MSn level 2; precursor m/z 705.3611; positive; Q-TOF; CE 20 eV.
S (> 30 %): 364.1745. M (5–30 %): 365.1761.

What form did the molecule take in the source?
[2M+Na]+
What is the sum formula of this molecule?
C18H23N5O2
Assigned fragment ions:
364.1745 C18H23N5NaO2+
